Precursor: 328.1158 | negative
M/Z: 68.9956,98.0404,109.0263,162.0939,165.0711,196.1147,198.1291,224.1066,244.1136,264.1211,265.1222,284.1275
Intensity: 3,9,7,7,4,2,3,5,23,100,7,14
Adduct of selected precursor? [M-H]-. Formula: C16H18F3NO3. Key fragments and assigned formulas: 284.1275 C15H17F3NO-, 264.1211 C15H16F2NO-, 244.1136 C15H15FNO-. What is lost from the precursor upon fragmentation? CO2 (carbon dioxide) to 284.1275. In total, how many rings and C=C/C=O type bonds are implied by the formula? 7. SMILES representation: CC(C)c1ccc(C(=O)N2CCC(C(=O)O)(C(F)(F)F)C2)cc1. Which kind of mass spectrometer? Bruker timsTOF Pro 2. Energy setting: stepped 20/40/60 eV. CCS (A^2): 244.4.
